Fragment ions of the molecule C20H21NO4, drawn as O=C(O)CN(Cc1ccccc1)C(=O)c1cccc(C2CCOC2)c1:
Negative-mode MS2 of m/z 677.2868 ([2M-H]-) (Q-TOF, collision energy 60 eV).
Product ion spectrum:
• 338.1397 → 37.4 <C20H20NO4->
• 294.1496 → 30.8 <C19H20NO2->
• 292.1364 → 41.3 <C19H18NO2->
• 189.0917 → 81.6 <C12H13O2->
• 188.1113 → 6.9
• 161.0989 → 25.8 <C11H13O->
• 147.0817 → 100.0 <C10H11O->
• 146.0618 → 11.5 <C9H8NO->
• 143.0872 → 14.7 <C11H11->
• 118.0645 → 7.0
• 117.0696 → 7.6 <C9H9->
• 102.0346 → 8.5 <C7H4N->
• 91.0545 → 9.1 <C7H7->
